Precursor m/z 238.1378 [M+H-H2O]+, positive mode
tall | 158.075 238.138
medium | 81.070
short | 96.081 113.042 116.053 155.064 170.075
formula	C12H21N3OS
fragments	170.075 C7H12N3S+, 158.075 C6H12N3S+, 81.070 C6H9+
groups	alcohol
smiles	CC(C)(C)c1nsc(NCC2(O)CCCC2)n1
instrument	Orbitrap ID-X
collision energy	NCE 20%
